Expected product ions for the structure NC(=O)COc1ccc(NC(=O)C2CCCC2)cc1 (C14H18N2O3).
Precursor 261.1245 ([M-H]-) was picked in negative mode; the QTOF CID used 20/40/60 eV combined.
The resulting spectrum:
Mass:
134.0248,203.0952,218.1182,261.1246,106.0296,78.0349,121.0527
Rel. Int.:
1.00,0.83,0.21,0.20,0.12,0.10,0.04
ion:
C7H4NO2-,C12H13NO2-,C13H16NO2-,C14H17N2O3-,C6H4NO-,C5H4N-,C7H7NO-
